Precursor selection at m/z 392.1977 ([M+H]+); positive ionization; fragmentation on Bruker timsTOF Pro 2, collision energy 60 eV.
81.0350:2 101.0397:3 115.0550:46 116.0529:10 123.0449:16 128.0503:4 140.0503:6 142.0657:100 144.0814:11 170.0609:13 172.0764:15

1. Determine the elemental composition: C23H25N3O3
2. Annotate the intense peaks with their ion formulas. 172.0764 C11H10NO+, 170.0609 C11H8NO+, 144.0814 C10H10N+, 142.0657 C10H8N+, 140.0503 C10H6N+, 128.0503 C9H6N+, 123.0449 C7H7O2+
3. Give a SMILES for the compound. Cc1cc(C(=O)NC2CCN(C(=O)c3cc4ccccc4nc3C)CC2)c(C)o1
4. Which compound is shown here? 2,5-dimethyl-N-[1-(2-methylquinoline-3-carbonyl)piperidin-4-yl]furan-3-carboxamide
